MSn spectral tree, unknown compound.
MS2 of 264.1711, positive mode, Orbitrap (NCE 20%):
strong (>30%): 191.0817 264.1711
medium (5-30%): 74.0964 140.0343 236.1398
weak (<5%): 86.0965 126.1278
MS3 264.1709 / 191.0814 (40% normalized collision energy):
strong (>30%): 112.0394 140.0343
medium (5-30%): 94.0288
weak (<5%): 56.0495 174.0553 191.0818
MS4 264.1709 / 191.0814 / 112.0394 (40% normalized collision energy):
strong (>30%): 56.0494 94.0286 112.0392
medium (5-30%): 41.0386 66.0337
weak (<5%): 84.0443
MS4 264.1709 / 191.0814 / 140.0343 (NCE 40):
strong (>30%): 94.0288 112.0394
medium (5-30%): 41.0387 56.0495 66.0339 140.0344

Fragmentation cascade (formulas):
C14H22N3O2+, minus C4H11N gives C10H11N2O2+
- Precursor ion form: [M+H]+
- Which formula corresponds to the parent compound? C14H21N3O2
- Any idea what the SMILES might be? CCN(CC)C1CCN(C(=O)c2cccc(=O)[nH]2)C1
